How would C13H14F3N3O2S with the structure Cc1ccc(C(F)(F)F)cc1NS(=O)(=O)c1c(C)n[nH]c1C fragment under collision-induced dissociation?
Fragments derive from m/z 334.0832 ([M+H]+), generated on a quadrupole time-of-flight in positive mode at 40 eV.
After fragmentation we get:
High [>30%]: 96.068 [C5H8N2+],175.061
Mid [5-30%]: 159.023,155.054,95.061 [C5H7N2+],127.036 [C7H5F2+],154.047,106.066 [C7H8N+],174.054
Low [<5%]: 250.117,111.055,314.077 [C13H14F2N3O2S+],81.045 [C4H5N2+],218.009 [C8H6F2NO2S+],152.052
Collision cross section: 168.8
